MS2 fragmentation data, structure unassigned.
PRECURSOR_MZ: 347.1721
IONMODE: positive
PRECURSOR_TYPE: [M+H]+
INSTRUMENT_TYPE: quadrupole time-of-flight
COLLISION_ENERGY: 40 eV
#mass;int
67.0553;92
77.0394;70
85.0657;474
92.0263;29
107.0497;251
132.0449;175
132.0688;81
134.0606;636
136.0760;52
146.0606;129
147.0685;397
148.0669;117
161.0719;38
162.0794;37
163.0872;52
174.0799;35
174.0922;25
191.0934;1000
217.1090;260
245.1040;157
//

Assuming [M+H]+, what neutral mass results? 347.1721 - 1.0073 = 346.1648 Da.
Within 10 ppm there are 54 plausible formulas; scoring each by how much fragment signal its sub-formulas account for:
C10H22N10O2S +0.1 ppm, 74%
C17H22N4O4 +2.1 ppm, 82%
C15H24F2N4OS +2.7 ppm, 74%
C15H19FN8O -5.1 ppm, 78%
C10H19FN10O3 +6.5 ppm, 82%
Candidate C17H22N4O4 preferred (+2.1 ppm, RDBE 9); candidates such as C10H19FN10O3 achieve the same coverage only with more heteroatom kinds.
Observed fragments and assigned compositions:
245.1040 C12H13N4O2+, loss of C5H10O2
217.1090 C11H13N4O+, loss of C6H10O3
191.0934 C9H11N4O+, loss of C8H12O3
147.0685 C7H7N4+, loss of C10H16O4
134.0606 C8H8NO+, loss of C9H15N3O3
107.0497 C7H7O+, loss of C10H16N4O3
85.0657 C5H9O+, loss of C12H14N4O3
Substructures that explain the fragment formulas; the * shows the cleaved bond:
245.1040 *C(C)C(=O)Nc1cn(-c2cccc(OC)c2)nn1
217.1090 *c1cccc(-n2cc(NC(=O)C(*)C)nn2)c1
191.0934 *Nc1cn(-c2cccc(OC)c2)nn1
107.0497 *c1cccc(OC)c1
Output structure COc1cccc(-n2cc(NC(=O)C(C)OCC3CCCO3)nn2)c1, formula C17H22N4O4.
